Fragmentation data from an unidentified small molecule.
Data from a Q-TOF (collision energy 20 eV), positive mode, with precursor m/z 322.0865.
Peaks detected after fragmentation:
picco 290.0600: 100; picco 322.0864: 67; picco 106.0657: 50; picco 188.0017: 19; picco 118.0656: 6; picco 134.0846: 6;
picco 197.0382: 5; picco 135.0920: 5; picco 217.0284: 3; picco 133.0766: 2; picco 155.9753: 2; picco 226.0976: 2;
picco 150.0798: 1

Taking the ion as [M+H]+, the neutral mass is 322.0865 - 1.0073 = 321.0792 Da.
Mass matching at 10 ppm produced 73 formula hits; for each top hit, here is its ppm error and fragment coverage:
C14H13ClFN5O -0.1 ppm, 100%
C13H13FN5O2P +0.4 ppm, 100%
C14H15N3O4S +2.8 ppm, 100%
Coverage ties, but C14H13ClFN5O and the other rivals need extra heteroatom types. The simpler C14H15N3O4S is right (+2.8 ppm; RDBE 9).
With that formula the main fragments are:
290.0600 C13H12N3O3S+, loss of methanol (CH4O)
188.0017 C6H6NO4S+, loss of C8H10N2
134.0846 C8H10N2+, loss of C6H6NO4S
118.0656 C8H8N+, loss of C6H8N2O4S
106.0657 C7H8N+, loss of C7H8N2O4S
Possible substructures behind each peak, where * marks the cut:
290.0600 *C(=O)c1cc(S(=O)(=O)N2CC(c3ccccn3)C2)c[nH]1
188.0017 *S(=O)(=O)c1c[nH]c(C(=O)OC)c1
134.0846 *N1CC(c2ccccn2)C1
118.0656 *CC(C*)c1ccccn1
The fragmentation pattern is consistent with COC(=O)c1cc(S(=O)(=O)N2CC(c3ccccn3)C2)c[nH]1, formula C14H15N3O4S.
